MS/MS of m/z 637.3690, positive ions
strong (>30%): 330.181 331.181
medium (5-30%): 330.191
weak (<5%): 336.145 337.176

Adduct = [2M+Na]+
Formula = C16H25N3O3
Precursor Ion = C32H50N6NaO6+
Instrument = Bruker timsTOF Pro 2
Collision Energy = 20 eV
Ccs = 249.1
